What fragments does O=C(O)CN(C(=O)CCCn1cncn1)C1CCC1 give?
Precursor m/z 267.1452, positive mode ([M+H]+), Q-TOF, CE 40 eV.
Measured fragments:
productMz = [98.0607,144.0663,198.1134,111.0811,138.0666,110.0725]
height = [1.00,0.66,0.21,0.12,0.04,0.03]
ann = ["C5H8NO+","C6H10NO3+","C10H16NO3+","C7H11O+","C6H8N3O+","C5H8N3+"]
Ion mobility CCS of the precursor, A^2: 155.5
